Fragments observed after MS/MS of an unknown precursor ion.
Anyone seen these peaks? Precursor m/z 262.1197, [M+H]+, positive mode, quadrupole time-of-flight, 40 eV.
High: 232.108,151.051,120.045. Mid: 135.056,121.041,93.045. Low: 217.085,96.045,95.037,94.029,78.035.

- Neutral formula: C13H15N3O3
- Can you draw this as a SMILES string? CCC1(c2nc(-c3ccncc3OC)no2)COC1
